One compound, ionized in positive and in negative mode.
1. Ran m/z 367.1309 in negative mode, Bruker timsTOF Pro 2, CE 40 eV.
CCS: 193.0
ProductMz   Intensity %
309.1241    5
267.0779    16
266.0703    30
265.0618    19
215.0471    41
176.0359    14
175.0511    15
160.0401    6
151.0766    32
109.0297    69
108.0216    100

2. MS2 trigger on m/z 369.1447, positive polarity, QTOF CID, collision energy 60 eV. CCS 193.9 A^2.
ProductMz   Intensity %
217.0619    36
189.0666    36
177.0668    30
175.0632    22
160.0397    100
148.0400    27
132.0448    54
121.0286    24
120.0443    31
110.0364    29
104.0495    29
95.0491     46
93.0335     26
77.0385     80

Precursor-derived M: 368.1382 from 367.1309 as [M-H]-; 368.1374 from 369.1447 as [M+H]+.
Give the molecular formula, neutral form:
C20H20N2O5
Major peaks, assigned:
from the [M+H]+ precursor, 189.0666 C10H9N2O2+, 160.0397 C9H6NO2+, 132.0448 C8H6NO+, 95.0491 C6H7O+, 77.0385 C6H5+
Assigned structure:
O=C1c2cc(NC(=O)COc3ccccc3OCCC)ccc2C(=O)N1C
Any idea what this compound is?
N-(2-methyl-1,3-dioxo-2,3-dihydro-1H-isoindol-5-yl)-2-(2-propoxyphenoxy)acetamide
